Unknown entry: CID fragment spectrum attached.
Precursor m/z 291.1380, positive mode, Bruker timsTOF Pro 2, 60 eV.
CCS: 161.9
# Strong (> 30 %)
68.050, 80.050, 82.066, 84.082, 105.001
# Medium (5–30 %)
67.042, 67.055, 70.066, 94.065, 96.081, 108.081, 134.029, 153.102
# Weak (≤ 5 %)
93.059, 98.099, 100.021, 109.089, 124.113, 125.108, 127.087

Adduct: [M+H]+
Neutral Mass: 290.1300
Fragments: 84.082 C5H10N+; 82.066 C5H8N+; 80.050 C5H6N+
Diagnostic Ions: 84.082 = tetrahydropyridinium (piperidine type)
Formula: C12H22N2O4S
Smiles: COC(C)C(=O)NC1CCN(S(=O)(=O)C2CC2)CC1
